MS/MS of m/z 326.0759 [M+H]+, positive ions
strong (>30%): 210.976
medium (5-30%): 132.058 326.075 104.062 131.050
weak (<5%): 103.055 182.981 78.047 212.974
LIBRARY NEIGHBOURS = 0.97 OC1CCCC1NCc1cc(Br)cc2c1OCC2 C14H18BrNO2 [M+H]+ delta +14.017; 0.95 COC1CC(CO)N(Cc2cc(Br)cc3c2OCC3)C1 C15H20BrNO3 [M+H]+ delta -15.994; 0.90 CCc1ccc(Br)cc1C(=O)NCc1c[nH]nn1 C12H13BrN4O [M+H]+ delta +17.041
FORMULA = C15H20BrNO2
FRAGMENTS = 210.976 C9H8BrO+, 132.058 C9H8O+, 104.062 C8H8+
RDBE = 6
GROUPS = alcohol, secondary amine, benzene ring, aryl bromide
SMILES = OC1CCC(NCc2cc(Br)cc3c2OCC3)CC1
INSTRUMENT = Bruker timsTOF Pro 2
COLLISION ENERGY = stepped 20/40/60 eV
CCS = 170.6
